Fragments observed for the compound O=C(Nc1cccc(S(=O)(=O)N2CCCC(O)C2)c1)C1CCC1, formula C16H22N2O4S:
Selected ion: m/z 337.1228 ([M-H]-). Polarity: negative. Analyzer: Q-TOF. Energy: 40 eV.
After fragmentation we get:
S [>30%] | 156.0128 [C6H6NO2S-]; 173.0844 [C11H11NO-]; 174.0922 [C11H12NO-]; 238.0548 [C11H12NO3S-]; 255.0813 [C11H15N2O3S-]; 309.0920 [C14H17N2O4S-]
M [5-30%] | 108.0460; 145.0540 [C9H7NO-]; 171.0234 [C6H7N2O2S-]; 190.0873; 210.0231 [C9H8NO3S-]; 337.1230 [C16H21N2O4S-]
W [<5%] | 90.0352 [C6H4N-]; 92.0497 [C6H6N-]; 98.0611 [C5H8NO-]; 162.0563
Collision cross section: 176.4
